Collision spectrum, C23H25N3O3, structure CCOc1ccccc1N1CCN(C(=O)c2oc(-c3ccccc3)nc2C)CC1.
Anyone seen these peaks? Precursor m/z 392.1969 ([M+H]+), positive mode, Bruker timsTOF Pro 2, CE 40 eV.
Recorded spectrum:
- over 30%: 130.0658; 158.0608; 186.0557; 255.1135
- 5 to 30%: 229.0978; 349.1555
- up to 5%: 164.1077; 205.1341
Collision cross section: 203.4
